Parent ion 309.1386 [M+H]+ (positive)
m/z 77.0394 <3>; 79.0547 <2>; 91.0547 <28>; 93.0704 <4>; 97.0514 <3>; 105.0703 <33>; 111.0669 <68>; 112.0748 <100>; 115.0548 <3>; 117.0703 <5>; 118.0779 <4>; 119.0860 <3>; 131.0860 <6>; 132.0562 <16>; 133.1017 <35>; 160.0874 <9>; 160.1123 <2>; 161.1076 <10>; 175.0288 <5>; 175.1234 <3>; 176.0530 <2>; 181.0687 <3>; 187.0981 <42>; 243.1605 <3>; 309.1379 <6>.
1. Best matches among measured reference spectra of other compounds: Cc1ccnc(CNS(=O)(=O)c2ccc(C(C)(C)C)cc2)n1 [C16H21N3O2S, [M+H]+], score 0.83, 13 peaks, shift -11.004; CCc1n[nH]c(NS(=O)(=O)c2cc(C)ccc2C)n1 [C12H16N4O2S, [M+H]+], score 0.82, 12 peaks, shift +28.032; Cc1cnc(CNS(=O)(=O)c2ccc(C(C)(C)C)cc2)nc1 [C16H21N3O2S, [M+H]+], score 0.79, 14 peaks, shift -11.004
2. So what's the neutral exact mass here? 308.1307
3. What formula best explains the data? C14H20N4O2S
4. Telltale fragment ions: 77.0394 = phenyl
5. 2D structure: CCc1n[nH]c(NS(=O)(=O)c2ccc(C(C)(C)C)cc2)n1
6. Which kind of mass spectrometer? Bruker timsTOF Pro 2
7. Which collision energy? 40 eV
8. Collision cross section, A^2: 181.8
